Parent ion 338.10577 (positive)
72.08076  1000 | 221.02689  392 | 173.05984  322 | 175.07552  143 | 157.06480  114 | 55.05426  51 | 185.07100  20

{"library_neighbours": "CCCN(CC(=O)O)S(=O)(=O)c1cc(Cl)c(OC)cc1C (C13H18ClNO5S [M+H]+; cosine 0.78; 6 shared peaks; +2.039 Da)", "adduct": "[M+H]+", "formula": "C16H19NO5S", "fragments": "221.02689 C11H9O3S+, 157.06480 C11H9O+, 72.08076 C4H10N+", "smiles": "COc1ccc(S(=O)(=O)NC(C(=O)O)C(C)C)c2ccccc12", "name": "(2R)-2-(4-methoxynaphthalene-1-sulfonamido)-3-methylbutanoic acid", "instrument": "Orbitrap ID-X", "collision_energy": "NCE 20"}
